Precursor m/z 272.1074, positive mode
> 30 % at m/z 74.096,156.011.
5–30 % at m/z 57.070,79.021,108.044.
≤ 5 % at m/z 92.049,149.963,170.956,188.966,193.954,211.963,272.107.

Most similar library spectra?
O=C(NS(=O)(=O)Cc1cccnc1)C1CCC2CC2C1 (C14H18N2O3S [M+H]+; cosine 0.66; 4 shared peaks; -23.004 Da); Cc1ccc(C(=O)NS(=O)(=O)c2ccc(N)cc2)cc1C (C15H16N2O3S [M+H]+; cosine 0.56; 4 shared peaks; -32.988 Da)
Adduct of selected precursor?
[M+H]+
Which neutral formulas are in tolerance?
C6H12F3N7O2 (-1.2 ppm), C11H14F5NO (+2.1 ppm), C11H17N3O3S (+3.9 ppm); 13 CHNOPSFCl formulas within 5 ppm
What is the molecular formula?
C11H17N3O3S
Assigned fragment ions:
156.011 C6H6NO2S+, 92.049 C6H6N+, 74.096 C4H12N+, 57.070 C4H9+
Any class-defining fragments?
57.070 = butyl cation
Class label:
Benzene and substituted derivatives / Benzenesulfonamides
Give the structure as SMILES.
CCCCNC(=O)NS(=O)(=O)c1ccc(N)cc1
What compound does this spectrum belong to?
Carbutamide
MS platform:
Orbitrap ID-X
Which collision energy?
20% (normalized)
